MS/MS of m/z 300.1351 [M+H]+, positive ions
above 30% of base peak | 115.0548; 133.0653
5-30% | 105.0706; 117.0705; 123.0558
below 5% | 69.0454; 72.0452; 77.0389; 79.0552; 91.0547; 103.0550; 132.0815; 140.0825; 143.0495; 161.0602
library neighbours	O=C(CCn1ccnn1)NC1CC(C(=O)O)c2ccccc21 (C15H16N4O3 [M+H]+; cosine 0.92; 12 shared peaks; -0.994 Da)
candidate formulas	C11H20F3N3OS (-0.3 ppm), C10H23Cl2N5O (-0.5 ppm), C16H17N3O3 (+2.8 ppm); 30 CHNOPSFCl formulas within 10 ppm
formula	C16H17N3O3
precursor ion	C16H18N3O3+
fragments	133.0653 C9H9O+; 117.0705 C9H9+; 115.0548 C9H7+
smiles	O=C(CCn1cccn1)NC1CC(C(=O)O)c2ccccc21
name	3-[3-(1H-pyrazol-1-yl)propanamido]-2,3-dihydro-1H-indene-1-carboxylic acid
instrument	Bruker timsTOF Pro 2
collision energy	40 eV
ccs	170.3
